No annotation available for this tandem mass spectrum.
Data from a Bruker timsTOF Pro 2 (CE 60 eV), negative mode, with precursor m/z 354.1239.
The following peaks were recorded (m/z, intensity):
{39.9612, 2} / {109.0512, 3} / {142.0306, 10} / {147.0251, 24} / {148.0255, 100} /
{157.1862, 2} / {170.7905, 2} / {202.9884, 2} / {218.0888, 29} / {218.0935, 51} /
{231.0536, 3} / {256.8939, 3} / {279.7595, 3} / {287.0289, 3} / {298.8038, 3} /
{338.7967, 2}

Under [M-H]-, neutral M equals 354.1239 + 1.0073 = 355.1312 Da.
Mass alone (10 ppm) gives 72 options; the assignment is C17H17F4N3O, error +1.1 ppm, RDBE 9.
Observed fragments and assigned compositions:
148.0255 C5H3F3N2-, loss of C12H13FNO
147.0251 C9H4FO-, loss of C8H12F3N3
142.0306 C9H4NO-, loss of C8H12F4N2
Confirmed: c1cc(C(=O)N2CCCC(c3ncc(C(F)(F)F)[nH]3)C2)c(C)cc1F (C17H17F4N3O).
